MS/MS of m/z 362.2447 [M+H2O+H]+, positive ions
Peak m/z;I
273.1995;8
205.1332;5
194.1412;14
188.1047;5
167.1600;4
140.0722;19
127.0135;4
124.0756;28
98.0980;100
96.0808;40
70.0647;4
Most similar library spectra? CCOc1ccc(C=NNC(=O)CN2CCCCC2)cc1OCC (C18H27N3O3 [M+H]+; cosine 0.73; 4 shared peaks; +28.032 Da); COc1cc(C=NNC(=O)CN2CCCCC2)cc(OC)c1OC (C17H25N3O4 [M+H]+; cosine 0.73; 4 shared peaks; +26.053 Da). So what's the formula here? C20H29N3O2. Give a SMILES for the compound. CC(C)(C)c1ccc(CCNC(=O)NC2CC3(CCNC3=O)C2)cc1. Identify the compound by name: 1-[2-(4-tert-butylphenyl)ethyl]-3-{5-oxo-6-azaspiro[3.4]octan-2-yl}urea. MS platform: Bruker timsTOF Pro 2. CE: 40 eV. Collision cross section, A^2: 192.4.
